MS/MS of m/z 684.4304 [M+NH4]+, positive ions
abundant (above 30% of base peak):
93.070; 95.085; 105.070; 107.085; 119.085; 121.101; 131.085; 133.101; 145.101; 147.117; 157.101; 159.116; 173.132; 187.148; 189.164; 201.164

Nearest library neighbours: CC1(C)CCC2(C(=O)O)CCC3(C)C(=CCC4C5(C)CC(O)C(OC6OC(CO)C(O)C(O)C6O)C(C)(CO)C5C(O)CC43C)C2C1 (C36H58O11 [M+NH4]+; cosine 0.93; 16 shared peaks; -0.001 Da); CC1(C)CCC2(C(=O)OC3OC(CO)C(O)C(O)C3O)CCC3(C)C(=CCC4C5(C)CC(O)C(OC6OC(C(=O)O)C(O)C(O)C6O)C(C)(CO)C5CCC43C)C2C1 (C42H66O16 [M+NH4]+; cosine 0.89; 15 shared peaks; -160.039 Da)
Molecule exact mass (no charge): 666.3979
From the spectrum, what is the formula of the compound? C36H58O11
Ontology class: Lipids and lipid-like molecules > Prenol lipids > Terpene glycosides
Biosynthetic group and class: Terpenoids; Triterpenoids; Oleanane triterpenoids
In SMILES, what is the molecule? CC1(C)CCC2(C(=O)OC3OC(CO)C(O)C(O)C3O)CCC3(C)C(=CCC4C5(C)CC(O)C(O)C(C)(CO)C5C(O)CC43C)C2C1
Name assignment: chebuloside II
Source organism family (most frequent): Combretaceae
MS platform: Orbitrap ID-X
Energy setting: NCE 60%
